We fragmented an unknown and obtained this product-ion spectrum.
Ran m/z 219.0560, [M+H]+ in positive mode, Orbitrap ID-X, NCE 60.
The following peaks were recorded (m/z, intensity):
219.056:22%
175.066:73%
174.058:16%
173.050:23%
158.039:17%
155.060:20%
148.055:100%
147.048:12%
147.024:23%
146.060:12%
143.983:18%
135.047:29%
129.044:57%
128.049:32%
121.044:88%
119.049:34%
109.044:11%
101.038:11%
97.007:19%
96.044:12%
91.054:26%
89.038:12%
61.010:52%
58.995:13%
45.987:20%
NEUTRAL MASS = 218.0492
PRECURSOR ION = C11H8FN2O2+
FORMULA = C11H7FN2O2
SMILES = O=C(O)c1ccc(-c2cncnc2)cc1F
